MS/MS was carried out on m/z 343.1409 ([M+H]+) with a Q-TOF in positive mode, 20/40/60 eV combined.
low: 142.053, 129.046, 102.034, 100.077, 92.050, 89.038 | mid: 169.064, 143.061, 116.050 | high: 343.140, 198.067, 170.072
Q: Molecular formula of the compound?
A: C17H18N4O4
Q: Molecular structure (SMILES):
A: COC1(C(=O)O)CCN(C(=O)c2cccc(Nc3cnccn3)c2)C1
